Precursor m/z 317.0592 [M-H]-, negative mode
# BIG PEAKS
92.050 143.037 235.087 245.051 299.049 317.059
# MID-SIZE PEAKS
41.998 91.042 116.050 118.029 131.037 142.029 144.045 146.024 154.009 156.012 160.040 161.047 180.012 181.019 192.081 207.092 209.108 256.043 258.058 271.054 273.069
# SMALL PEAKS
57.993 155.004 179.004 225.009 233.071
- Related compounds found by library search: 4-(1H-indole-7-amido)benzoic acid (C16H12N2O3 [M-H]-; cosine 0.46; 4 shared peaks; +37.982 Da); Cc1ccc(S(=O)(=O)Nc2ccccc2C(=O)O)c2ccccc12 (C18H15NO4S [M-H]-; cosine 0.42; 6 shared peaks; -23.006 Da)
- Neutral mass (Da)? 318.0674
- Assigned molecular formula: C15H14N2O4S
- Annotate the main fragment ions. 299.049 C15H11N2O3S-, 273.069 C14H13N2O2S-, 256.043 C14H10NO2S-, 181.019 C8H7NO2S-, 161.047 C9H7NO2-, 160.040 C9H6NO2-, 116.050 C8H6N-, 92.050 C6H6N-
- Observed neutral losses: H2O (water) to 299.049
- Key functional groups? amide; aniline nitrogen; sulfonamide; benzene ring
- Best-matching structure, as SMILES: O=C(C=Cc1cccc(S(=O)(=O)Nc2ccccc2)c1)NO
- What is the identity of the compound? Belinostat
- Instrument: Orbitrap ID-X
- Energy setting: NCE 30%
